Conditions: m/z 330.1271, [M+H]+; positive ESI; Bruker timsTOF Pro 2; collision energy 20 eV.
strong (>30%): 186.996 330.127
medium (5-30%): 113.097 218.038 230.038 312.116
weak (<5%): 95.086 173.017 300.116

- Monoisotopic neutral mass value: 329.1194
- Label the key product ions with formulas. 312.116 C16H20ClFNO2+, 230.038 C10H10ClFNO2+, 218.038 C9H10ClFNO2+, 186.996 C8H5ClFO2+, 113.097 C7H13O+
- Best-fit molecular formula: C16H21ClFNO3
- Structure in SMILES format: COc1cc(Cl)c(F)c(C(=O)N(C)CCC2CCOCC2)c1
- Identify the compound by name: 3-chloro-2-fluoro-5-methoxy-N-methyl-N-[2-(oxan-4-yl)ethyl]benzamide
